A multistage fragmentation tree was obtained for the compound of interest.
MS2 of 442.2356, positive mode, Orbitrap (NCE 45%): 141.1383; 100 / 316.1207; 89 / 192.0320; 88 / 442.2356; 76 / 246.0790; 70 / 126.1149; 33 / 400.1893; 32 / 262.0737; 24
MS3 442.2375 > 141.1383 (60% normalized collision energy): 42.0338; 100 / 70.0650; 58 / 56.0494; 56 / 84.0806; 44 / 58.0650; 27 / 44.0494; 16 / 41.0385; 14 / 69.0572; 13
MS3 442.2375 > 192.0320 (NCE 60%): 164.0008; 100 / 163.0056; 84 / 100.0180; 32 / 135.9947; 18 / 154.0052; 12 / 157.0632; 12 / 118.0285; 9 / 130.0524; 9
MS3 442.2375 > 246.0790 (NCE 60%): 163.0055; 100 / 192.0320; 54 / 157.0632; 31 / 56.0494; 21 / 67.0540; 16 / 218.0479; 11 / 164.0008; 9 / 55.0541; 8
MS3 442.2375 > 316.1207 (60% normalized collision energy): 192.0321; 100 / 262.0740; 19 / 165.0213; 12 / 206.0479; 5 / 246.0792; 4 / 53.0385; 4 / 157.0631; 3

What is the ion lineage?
C24H33ClN5O+ -(C16H16ClN3O)-> C8H17N2+
C24H33ClN5O+ -(C15H26N2O)-> C9H7ClN3+
C24H33ClN5O+ -(C11H20N2O)-> C13H13ClN3+
C24H33ClN5O+ -(C7H14N2)-> C17H19ClN3O+
ADDUCT: [M+H]+
FORMULA: C24H32ClN5O
SMILES: CC(C)N1CCN(CC#CCOC2CCN(c3ncnc4ccc(Cl)cc34)CC2)CC1
NAME: 6-chloro-4-[4-({4-[4-(propan-2-yl)piperazin-1-yl]but-2-yn-1-yl}oxy)piperidin-1-yl]quinazoline
